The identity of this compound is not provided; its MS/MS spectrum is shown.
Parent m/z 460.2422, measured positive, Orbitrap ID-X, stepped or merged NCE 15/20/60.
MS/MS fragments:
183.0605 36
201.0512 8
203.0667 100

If [M+H]+ is correct, the neutral compound is 460.2422 - 1.0073 = 459.2349 Da.
formula_candidates=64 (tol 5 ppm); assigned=C25H31F2N3O3; error=+3.4 ppm; rdbe=11
Formulas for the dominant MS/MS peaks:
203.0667 C13H9F2+, loss of C12H23N3O3
201.0512 C13H7F2+, loss of C12H25N3O3
183.0605 C13H8F+, loss of C12H24FN3O3
Possible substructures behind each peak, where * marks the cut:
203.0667 *C(c1ccc(F)cc1)c1ccc(F)cc1
201.0512 *C(c1ccc(F)cc1)c1ccc(F)cc1
Taken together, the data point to C25H31F2N3O3 (C25H31F2N3O3; CCC(C)C(NC(=O)N1CCN(C(c2ccc(F)cc2)c2ccc(F)cc2)CC1)C(=O)OC).
